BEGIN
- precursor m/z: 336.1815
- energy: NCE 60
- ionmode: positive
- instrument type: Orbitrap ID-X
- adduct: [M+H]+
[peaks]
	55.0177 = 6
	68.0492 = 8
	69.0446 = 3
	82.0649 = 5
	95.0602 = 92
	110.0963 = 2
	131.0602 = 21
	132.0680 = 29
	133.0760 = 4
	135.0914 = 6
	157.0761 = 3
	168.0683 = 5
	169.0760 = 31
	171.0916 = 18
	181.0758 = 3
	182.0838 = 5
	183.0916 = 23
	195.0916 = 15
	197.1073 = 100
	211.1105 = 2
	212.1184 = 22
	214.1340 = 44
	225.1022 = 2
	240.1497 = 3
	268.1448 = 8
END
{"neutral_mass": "335.1746", "formula": "C19H21N5O", "fragments": "214.1340 C13H16N3+; 197.1073 C13H13N2+; 95.0602 C5H7N2+", "smiles": "C1CN(C(=O)C(C)n2cccn2)CCC1c1ccc2cccnc2n1"}
